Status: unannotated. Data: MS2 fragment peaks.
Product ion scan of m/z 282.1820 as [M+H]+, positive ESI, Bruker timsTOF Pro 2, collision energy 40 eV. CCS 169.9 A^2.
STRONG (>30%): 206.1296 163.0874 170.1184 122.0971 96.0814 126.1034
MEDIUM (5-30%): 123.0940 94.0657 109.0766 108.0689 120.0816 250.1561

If [M+H]+ is correct, the neutral compound is 282.1820 - 1.0073 = 281.1747 Da.
Within 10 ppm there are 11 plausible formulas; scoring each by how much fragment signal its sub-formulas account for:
C14H23N3O3 +2.8 ppm, 96%
C12H25F2N3S +3.6 ppm, 17%
C12H20FN7 -6.0 ppm, 42%
C8H24N7O2P +6.5 ppm, 61%
C14H23F4N -6.9 ppm, 11%
Most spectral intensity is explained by C14H23N3O3; it sits at +2.8 ppm with RDBE 5.
Annotated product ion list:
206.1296 C11H16N3O+, loss of C3H8O2
170.1184 C9H16NO2+, loss of C5H8N2O
163.0874 C9H11N2O+, loss of C5H13NO2
126.1034 C6H12N3+, loss of C8H12O3
123.0940 C7H11N2+, loss of C7H13NO3
122.0971 C8H12N+, loss of C6H12N2O3
96.0814 C6H10N+, loss of C8H14N2O3
Possible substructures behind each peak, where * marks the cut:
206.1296 *CN1CCC(c2noc(C3CC3)n2)CC1
170.1184 *C1CCN(CC(O)COC)CC1
96.0814 *CN1CCC(*)CC1
Spectrum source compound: COCC(O)CN1CCC(c2noc(C3CC3)n2)CC1, C14H23N3O3.
